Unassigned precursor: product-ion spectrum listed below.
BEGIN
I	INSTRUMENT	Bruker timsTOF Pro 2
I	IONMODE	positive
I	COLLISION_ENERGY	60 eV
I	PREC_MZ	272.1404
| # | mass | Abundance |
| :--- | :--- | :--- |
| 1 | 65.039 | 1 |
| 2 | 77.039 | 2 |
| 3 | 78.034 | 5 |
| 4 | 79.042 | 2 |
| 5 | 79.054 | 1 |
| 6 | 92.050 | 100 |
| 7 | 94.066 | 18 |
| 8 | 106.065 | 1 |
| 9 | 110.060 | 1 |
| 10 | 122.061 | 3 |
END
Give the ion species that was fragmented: [M+H]+
MONOISOTOPIC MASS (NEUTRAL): 271.1321
The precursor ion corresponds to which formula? C15H18N3O2+
What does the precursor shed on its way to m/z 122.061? C8H10N2O
Empirical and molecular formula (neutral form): C15H17N3O2
Structural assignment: COc1ncccc1CNC(C(N)=O)c1ccccc1
Proposed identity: 2-{[(2-methoxypyridin-3-yl)methyl]amino}-2-phenylacetamide
